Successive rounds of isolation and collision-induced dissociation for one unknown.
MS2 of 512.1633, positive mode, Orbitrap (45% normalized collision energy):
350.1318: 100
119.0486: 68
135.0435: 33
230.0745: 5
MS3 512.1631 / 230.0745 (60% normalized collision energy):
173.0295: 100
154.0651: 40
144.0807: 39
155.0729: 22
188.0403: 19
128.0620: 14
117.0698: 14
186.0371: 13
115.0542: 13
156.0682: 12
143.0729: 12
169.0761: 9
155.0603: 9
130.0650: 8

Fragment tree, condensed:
C29H26N3O4S+, minus C17H14O4 gives C12H12N3S+
Question: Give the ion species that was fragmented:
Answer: [M+H]+
Question: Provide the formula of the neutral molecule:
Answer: C29H25N3O4S
Question: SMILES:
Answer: Cc1ccccc1C(=O)N1CCc2cc(-c3nc(NC(=O)Cc4ccc5c(c4)OCO5)sc3C)ccc21
